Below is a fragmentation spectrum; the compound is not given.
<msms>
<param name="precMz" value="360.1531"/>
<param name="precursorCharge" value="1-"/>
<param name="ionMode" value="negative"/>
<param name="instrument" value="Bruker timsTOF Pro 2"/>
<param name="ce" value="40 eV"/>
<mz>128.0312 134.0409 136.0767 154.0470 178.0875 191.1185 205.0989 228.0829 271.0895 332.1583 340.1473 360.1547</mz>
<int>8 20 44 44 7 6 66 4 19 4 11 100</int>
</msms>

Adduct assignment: [M-H]-
State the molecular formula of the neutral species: C19H21F2N3O2
Tentative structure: CC(C)c1cc(C(=O)N2CCN(c3cc(F)ccc3F)CC2)cc(O)n1
